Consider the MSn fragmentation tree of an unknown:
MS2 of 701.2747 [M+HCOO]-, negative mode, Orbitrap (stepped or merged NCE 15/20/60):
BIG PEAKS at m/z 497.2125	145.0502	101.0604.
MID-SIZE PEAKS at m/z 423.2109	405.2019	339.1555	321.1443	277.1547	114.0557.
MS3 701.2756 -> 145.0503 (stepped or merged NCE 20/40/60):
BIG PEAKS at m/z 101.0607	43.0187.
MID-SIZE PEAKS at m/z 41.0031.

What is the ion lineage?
C31H45N2O16- -(C25H36N2O12)-> C6H9O4-
Q: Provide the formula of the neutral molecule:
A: C30H44N2O14
Q: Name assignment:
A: amyloid P-IN-1
Q: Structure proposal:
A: N1(C(=O)CCCCC(=O)N2CCCC2C(=O)OCOC(=O)OC2CCOCC2)CCCC1C(=O)OCOC(=O)OC1CCOCC1
